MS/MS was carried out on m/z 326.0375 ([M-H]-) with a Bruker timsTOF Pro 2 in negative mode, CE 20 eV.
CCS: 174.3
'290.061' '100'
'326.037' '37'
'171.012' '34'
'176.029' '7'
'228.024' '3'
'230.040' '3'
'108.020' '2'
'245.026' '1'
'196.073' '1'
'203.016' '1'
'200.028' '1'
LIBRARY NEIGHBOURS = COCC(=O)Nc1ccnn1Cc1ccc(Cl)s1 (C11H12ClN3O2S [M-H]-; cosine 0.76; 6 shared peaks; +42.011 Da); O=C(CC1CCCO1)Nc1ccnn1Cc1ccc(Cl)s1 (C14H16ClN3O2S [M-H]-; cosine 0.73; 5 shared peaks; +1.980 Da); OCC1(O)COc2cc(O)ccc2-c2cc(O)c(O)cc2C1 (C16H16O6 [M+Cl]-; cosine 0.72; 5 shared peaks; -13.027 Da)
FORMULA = C13H14ClN3O3S
PRECURSOR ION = C13H13ClN3O3S-
FRAGMENTS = 290.061 C13H12N3O3S-, 176.029 C8H6N3S-
RDBE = 8
GROUPS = amide; thiophene; pyrazole; aryl chloride
SMILES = O=C(Nc1ccnn1Cc1ccc(Cl)s1)C1COCCO1
